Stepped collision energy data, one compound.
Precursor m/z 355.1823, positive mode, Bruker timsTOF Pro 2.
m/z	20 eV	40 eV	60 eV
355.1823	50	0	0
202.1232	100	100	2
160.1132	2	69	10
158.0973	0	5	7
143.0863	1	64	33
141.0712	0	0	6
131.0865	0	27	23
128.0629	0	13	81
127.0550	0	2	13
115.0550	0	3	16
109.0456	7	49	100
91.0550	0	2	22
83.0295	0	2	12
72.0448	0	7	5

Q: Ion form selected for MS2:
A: [M+H]+
Q: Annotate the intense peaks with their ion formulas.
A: 109.0456 C7H6F+
Q: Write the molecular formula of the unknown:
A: C21H23FN2O2
Q: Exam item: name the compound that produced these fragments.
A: 1-acetyl-N-[(4-fluorophenyl)methyl]-4-phenylpiperidine-4-carboxamide
Q: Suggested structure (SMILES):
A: CC(=O)N1CCC(C(=O)NCc2ccc(F)cc2)(c2ccccc2)CC1
